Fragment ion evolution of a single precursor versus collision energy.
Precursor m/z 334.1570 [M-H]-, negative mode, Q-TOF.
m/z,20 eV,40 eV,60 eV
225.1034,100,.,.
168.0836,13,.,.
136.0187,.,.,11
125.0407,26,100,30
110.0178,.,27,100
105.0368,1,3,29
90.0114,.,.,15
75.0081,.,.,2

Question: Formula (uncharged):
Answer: C17H22FN3O3
Question: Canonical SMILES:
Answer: o1nc(C)c(CN(C)C(=O)NC(C)c2ccc(OC)c(F)c2)c1C
